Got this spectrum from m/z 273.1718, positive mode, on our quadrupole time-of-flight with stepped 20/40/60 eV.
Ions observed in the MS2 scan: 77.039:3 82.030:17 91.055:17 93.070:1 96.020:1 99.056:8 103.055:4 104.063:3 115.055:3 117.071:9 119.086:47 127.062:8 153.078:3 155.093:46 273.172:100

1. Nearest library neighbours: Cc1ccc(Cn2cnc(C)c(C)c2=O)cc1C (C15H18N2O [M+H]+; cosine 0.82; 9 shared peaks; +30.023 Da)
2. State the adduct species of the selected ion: [M+H]+
3. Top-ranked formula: C15H20N4O
4. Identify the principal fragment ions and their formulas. 155.093 C6H11N4O+, 127.062 C4H7N4O+, 119.086 C9H11+, 117.071 C9H9+, 104.063 C8H8+, 103.055 C8H7+, 91.055 C7H7+, 82.030 C4H4NO+
5. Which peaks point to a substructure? 91.055 = benzyl/tropylium; 77.039 = phenyl
6. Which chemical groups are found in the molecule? amide, benzene ring
7. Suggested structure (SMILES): CCn1nncc1C(=O)N(C)C(C)c1ccc(C)cc1
